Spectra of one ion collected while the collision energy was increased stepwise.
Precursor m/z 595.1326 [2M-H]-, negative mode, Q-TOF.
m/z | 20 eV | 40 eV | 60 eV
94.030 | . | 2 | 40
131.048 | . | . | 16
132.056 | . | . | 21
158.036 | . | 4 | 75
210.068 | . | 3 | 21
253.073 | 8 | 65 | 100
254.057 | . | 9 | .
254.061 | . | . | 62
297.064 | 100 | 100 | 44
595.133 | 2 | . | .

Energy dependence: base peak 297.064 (C14H9N4O4-) at low CE -> 253.073 (C13H9N4O2-) at high CE.
Fragments	297.064 C14H9N4O4-; 253.073 C13H9N4O2-; 158.036 C8H4N3O-; 132.056 C7H6N3-; 94.030 C5H4NO-
Formula	C14H10N4O4
Smiles	O=C(Nc1ccc(-c2noc(=O)[nH]2)cc1)c1ccc(O)nc1
